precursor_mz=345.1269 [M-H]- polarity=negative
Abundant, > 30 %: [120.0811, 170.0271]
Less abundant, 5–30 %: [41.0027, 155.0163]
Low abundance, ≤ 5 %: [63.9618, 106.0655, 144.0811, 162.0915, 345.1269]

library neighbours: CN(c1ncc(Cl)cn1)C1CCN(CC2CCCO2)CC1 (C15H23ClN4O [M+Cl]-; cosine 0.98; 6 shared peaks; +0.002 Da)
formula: C18H22N2O3S
fragments: 170.0271 C7H8NO2S-, 155.0163 C7H7O2S-, 120.0811 C8H10N-, 106.0655 C7H8N-, 41.0027 C2HO-
smiles: Cc1ccc(S(=O)(=O)NCCC(=O)Nc2c(C)cccc2C)cc1
instrument: Orbitrap ID-X
collision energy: NCE 45
